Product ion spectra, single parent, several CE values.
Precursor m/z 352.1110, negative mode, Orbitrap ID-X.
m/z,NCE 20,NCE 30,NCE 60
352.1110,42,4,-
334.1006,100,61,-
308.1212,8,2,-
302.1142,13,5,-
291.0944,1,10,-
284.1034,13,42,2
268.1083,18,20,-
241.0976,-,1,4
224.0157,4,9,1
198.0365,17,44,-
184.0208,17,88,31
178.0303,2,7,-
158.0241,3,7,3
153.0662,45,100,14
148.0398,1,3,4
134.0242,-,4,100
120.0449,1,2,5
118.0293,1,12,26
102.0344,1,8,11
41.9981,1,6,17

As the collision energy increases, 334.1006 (C16H14F2N3O3-) gives way to 134.0242 (C7H4NO2-) as the dominant ion.
Q: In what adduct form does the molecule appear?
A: [M-H]-
Q: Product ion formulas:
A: 334.1006 C16H14F2N3O3-; 302.1142 C15H16N3O4-; 284.1034 C15H14N3O3-; 268.1083 C15H14N3O2-; 153.0662 C7H9N2O2-; 134.0242 C7H4NO2-; 118.0293 C7H4NO-; 102.0344 C7H4N-
Q: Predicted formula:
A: C16H17F2N3O4
Q: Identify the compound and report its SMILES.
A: NC(=O)C1(NC(=O)CN2C(=O)C(F)(F)Oc3ccccc32)CCCC1
